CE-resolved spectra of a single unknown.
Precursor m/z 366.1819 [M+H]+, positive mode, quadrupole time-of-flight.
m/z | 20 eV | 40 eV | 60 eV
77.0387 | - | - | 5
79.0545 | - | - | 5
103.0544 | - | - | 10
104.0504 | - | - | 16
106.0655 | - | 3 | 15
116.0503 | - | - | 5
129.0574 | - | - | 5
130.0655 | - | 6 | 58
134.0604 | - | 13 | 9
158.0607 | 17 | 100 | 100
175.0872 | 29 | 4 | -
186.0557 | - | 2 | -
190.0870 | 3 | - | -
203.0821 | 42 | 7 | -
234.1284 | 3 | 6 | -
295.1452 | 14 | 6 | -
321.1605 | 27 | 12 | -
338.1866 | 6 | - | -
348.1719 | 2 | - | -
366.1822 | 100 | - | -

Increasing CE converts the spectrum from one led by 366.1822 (C21H24N3O3+) to one led by 158.0607 (C10H8NO+).
Peak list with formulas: 321.1605 C20H21N2O2+; 295.1452 C18H19N2O2+; 203.0821 C11H11N2O2+; 175.0872 C10H11N2O+; 158.0607 C10H8NO+; 134.0604 C8H8NO+; 130.0655 C9H8N+; 106.0655 C7H8N+. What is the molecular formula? C21H23N3O3. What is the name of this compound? 3-amino-7-(2-phenylmorpholine-4-carbonyl)-2,3,4,5-tetrahydro-1H-1-benzazepin-2-one. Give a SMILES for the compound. NC1CCc2cc(C(=O)N3CCOC(c4ccccc4)C3)ccc2NC1=O.
